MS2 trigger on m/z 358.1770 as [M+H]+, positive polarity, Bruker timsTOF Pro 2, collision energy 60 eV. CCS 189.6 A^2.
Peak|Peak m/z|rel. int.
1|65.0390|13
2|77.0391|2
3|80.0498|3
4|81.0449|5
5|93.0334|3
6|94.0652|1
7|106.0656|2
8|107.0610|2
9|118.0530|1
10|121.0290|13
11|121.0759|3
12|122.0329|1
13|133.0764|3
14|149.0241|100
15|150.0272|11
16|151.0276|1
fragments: 149.0241 C8H5O3+, 121.0290 C7H5O2+, 65.0390 C5H5+
formula: C19H23N3O4
groups: amide; alcohol; benzene ring; pyrrolidine; pyrazole
smiles: C1Oc2cccc(C(=O)N3CC(CO)C(c4cnn(C(C)C)c4)C3)c2O1
